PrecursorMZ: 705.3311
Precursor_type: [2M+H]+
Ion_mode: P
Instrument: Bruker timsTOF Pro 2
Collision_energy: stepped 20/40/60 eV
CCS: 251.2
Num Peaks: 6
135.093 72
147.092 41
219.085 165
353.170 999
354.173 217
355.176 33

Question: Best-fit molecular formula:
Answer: C16H19F3N6
Question: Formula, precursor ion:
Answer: C32H39F6N12+
Question: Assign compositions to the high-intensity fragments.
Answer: 219.085 C8H10F3N4+, 147.092 C9H11N2+, 135.093 C8H11N2+
Question: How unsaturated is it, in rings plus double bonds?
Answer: 9
Question: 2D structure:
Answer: CN(C)c1cc(C(F)(F)F)nc(N2CCc3c(ncn3C3CC3)C2)n1
